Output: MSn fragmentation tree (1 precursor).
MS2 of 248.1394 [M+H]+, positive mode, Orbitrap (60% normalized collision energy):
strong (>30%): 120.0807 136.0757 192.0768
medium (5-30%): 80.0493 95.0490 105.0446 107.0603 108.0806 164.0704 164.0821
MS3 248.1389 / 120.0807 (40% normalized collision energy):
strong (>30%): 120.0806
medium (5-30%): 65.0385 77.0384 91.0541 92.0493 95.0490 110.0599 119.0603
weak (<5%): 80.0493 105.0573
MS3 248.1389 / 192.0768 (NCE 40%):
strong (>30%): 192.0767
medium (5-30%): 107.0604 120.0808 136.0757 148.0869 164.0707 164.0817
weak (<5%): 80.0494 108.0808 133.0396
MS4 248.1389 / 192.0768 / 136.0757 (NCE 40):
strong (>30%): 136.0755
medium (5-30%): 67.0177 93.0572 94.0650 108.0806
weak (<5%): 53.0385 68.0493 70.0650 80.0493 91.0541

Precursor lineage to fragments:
C13H18N3O2+, minus C4H8 gives C9H10N3O2+, minus CN2O gives C8H10NO+
State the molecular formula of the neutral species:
C13H17N3O2
Write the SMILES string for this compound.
Cc1cc(C(=O)O)c2c(C)nn(C(C)(C)C)c2n1
